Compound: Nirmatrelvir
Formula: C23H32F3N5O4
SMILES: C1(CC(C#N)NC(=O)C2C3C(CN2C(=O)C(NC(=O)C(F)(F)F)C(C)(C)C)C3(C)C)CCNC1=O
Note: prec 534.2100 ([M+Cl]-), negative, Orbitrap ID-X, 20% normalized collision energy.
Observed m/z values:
mz,intensity
249.1590,3
262.1544,2
289.1652,6
471.2208,44
498.2317,100
